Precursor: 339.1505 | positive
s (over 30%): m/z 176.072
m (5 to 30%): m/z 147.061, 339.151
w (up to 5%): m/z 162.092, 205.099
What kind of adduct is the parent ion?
[M+H]+
Write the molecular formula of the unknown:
C20H19FN2O2
Which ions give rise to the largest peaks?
176.072 C10H10NO2+, 147.061 C10H8F+
What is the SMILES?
CN1CCOc2ccc(C(=O)NC3C4Cc5cc(F)ccc5C43)cc21
Which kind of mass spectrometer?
Bruker timsTOF Pro 2
Which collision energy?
20 eV
CCS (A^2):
267.0
